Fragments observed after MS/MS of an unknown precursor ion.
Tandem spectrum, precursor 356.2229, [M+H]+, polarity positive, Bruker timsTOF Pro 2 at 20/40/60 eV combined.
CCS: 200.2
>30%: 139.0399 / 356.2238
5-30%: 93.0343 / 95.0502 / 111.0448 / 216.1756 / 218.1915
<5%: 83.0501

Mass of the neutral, [M+H]+ basis: 356.2229 - 1.0073 = 355.2156 Da
With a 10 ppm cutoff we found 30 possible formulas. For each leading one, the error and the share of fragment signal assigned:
C15H29N7OS +0.5 ppm, 100%
C19H30FNO4 -0.7 ppm, 100%
C22H29NO3 +2.5 ppm, 100%
C17H30ClN5O +4.9 ppm, 100%
C16H30N5O2P +5.4 ppm, 100%
Result: C22H29NO3 (+2.5 ppm, RDBE 9). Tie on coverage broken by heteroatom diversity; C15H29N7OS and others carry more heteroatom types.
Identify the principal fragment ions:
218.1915 C15H24N+, loss of C7H6O3
139.0399 C7H7O3+, loss of C15H23N
111.0448 C6H7O2+, loss of C16H23NO
95.0502 C6H7O+, loss of C16H23NO2
93.0343 C6H5O+, loss of C16H25NO2
Answer: C22H29NO3, Cc1cc(CN2CCC(Cc3ccc(C(C)C)cc3)CC2)oc1C(=O)O
